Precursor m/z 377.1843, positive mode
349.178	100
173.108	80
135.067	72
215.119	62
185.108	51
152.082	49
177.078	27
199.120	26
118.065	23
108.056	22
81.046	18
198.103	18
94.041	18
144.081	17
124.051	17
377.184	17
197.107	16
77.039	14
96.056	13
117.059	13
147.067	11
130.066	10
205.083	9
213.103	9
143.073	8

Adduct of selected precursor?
[M+H]+
Candidate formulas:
C19H20N8O (+2.7 ppm), C14H29FO10 (+6.8 ppm), C20H25FN2O4 (-7.5 ppm); 80 CHNOPSFCl formulas within 10 ppm
Identify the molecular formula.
C19H20N8O
Characteristic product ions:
77.039 = phenyl
Suggested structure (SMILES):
Cc1nn(-c2ccccc2)c(C)c1C1COCCN1c1nccn2nnnc12
Instrument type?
Bruker timsTOF Pro 2
Which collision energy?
20/40/60 eV combined
Collision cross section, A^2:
188.7
